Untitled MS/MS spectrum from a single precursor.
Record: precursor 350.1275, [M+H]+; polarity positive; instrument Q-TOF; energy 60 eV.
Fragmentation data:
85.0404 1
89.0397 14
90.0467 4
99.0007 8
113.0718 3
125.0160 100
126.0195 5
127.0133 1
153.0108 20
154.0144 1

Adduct [M+H]+ -> M = 350.1275 - 1.0073 = 349.1202 Da
Formula: C17H20ClN3O3, +2.6 ppm, RDBE 9 (one of 81 candidates at 10 ppm).
Key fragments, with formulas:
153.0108 C8H6ClO+, loss of C9H15N3O2
125.0160 C7H6Cl+, loss of C10H15N3O3; chlorobenzyl
89.0397 C7H5+, loss of C10H16ClN3O3
Fragment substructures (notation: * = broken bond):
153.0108 *C(=O)c1cccc(Cl)c1C
125.0160 *c1cccc(Cl)c1C
89.0397 *c1cccc(*)c1C
Hit: 3-chloro-N-[(3S,4S)-4-[(1-ethyl-1H-pyrazol-4-yl)oxy]oxolan-3-yl]-2-methylbenzamide, C17H20ClN3O3, CCn1cc(OC2COCC2NC(=O)c2cccc(Cl)c2C)cn1
